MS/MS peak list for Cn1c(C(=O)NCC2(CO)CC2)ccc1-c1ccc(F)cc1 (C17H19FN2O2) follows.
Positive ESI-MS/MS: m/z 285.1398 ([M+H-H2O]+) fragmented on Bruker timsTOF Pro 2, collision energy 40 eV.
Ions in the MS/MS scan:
s (30-100%): 133.045,202.067 [C12H9FNO+] | m (5-30%): 147.061 | w (0-5%): 174.072 [C11H9FN+]
CCS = 168.2
